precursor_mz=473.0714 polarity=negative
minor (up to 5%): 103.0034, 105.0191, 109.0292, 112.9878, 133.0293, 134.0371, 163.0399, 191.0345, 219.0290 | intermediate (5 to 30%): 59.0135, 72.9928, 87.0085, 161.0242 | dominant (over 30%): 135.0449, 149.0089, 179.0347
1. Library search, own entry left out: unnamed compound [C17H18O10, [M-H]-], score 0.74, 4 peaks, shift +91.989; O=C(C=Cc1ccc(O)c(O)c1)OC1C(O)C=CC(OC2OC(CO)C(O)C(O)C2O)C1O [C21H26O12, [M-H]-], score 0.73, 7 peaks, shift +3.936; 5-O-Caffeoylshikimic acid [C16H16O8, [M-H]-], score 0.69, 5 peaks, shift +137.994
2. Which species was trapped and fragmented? [M-H]-
3. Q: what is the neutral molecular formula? C22H18O12
4. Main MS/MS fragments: 179.0347 C9H7O4-; 149.0089 C4H5O6-; 135.0449 C8H7O2-; 87.0085 C3H3O3-; 59.0135 C2H3O2-
5. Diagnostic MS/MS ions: 179.0347 = caffeate, 163.0399 = coumarate, 59.0135 = acetate or sugar cross-ring ion
6. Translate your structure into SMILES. O=C(C=Cc1ccc(O)c(O)c1)OC(C(=O)O)C(OC(=O)C=Cc1ccc(O)c(O)c1)C(=O)O
7. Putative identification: Chicoric acid
8. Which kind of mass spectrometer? Orbitrap ID-X
9. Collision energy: 60% (normalized)
